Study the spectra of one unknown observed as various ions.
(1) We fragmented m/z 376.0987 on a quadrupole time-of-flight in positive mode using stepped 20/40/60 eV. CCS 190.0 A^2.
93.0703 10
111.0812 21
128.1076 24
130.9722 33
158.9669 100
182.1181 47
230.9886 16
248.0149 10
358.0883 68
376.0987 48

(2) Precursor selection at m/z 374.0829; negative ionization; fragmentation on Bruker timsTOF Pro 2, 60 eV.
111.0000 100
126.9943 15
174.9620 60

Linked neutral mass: 375.0914 from 376.0987 as [M+H]+; 375.0902 from 374.0829 as [M-H]-
Question: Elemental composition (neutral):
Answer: C16H22ClNO5S
Question: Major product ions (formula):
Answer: from the [M+H]+ precursor, 358.0883 C16H21ClNO4S+; 182.1181 C10H16NO2+; 158.9669 C6H4ClOS+; 130.9722 C5H4ClS+; 128.1076 C7H14NO+
Question: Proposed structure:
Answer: O=C(CCS(=O)(=O)c1cccc(Cl)c1)NCC1(CO)CCOCC1
